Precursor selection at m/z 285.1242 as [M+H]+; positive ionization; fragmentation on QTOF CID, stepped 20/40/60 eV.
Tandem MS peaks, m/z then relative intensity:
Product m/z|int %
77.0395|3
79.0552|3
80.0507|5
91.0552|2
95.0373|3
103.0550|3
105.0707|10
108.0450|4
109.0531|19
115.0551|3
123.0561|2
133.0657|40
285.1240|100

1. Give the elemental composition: C16H16N2O3
2. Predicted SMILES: O=C(NCc1cncc(O)c1)C1OCCc2ccccc21
